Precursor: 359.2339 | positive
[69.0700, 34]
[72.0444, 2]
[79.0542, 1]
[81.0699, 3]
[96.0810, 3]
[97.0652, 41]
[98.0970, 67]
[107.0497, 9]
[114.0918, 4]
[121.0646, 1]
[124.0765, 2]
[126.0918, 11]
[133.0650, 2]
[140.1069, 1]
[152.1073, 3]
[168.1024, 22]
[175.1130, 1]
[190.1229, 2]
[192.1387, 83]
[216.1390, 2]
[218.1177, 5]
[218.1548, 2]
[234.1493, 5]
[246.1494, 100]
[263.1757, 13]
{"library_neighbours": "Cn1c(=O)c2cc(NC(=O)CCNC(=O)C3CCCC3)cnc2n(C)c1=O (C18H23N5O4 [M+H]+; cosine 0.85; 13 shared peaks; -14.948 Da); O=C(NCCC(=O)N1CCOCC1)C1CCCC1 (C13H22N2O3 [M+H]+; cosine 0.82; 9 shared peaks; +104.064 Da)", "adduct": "[M+H]+", "formula": "C21H30N2O3", "fragments": "246.1494 C15H20NO2+, 192.1387 C12H18NO+, 98.0970 C6H12N+, 97.0652 C6H9O+, 69.0700 C5H9+", "groups": "amide, benzene ring, piperidine", "smiles": "O=C(NCCC(=O)N1CCC(COc2ccccc2)CC1)C1CCCC1", "instrument": "Bruker timsTOF Pro 2", "collision_energy": "40 eV", "ccs": "199.1"}
